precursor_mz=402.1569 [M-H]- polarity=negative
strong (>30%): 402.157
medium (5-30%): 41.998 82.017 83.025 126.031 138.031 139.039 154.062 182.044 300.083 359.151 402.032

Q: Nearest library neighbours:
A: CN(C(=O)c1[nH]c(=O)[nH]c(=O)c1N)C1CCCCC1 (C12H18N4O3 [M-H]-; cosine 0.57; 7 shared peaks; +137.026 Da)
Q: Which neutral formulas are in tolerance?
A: C18H26FNO8 (-0.2 ppm), C22H21N5O3 (-0.7 ppm), C13H23FN9O3P (-0.9 ppm), C10H24F2N9O4P (-3.8 ppm), C16H26ClN5O5 (+4.8 ppm); 54 CHNOPSFCl formulas within 5 ppm
Q: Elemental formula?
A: C22H21N5O3
Q: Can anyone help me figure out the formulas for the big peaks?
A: 359.151 C21H19N4O2-, 182.044 C6H6N4O3-, 139.039 C5H5N3O2-, 138.031 C5H4N3O2-, 126.031 C4H4N3O2-, 83.025 C3H3N2O-, 82.017 C3H2N2O-, 41.998 CNO-
Q: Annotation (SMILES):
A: C1CN(C(=O)c2[nH]c(=O)[nH]c(=O)c2N)CCN1C1c2ccccc2-c2ccccc21
Q: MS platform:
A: Orbitrap ID-X, MSn scans merged into one pseudo-MS2
Q: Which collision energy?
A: NCE 20/40/45/60 merged
